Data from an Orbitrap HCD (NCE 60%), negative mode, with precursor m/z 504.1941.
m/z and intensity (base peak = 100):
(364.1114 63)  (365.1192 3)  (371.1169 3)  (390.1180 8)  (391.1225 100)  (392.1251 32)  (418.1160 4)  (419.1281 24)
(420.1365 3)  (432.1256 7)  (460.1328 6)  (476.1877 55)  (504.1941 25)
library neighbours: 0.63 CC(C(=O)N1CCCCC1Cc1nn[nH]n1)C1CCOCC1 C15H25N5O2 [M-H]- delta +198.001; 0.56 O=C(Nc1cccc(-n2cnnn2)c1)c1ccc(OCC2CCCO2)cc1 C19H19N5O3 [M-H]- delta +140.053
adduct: [M-H]-
formula: C29H24FN7O
precursor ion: C29H23FN7O-
name: Adavivint
smiles: CC(C)CC(=O)Nc1cncc(-c2ccc3[nH]nc(-c4nc5c(-c6cccc(F)c6)cncc5[nH]4)c3c2)c1
